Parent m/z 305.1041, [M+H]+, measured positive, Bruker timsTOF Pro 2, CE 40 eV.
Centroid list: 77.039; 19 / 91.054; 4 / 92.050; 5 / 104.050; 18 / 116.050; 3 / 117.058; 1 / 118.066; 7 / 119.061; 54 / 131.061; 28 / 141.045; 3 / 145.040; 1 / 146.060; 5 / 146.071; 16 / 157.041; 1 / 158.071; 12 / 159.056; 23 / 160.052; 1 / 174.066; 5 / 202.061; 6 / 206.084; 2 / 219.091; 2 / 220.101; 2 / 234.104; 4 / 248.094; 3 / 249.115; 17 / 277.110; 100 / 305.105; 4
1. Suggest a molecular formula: C17H12N4O2
2. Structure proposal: Cc1cccc2c1[nH]c(=O)n1nc(-c3ccccc3)c(=O)nc21
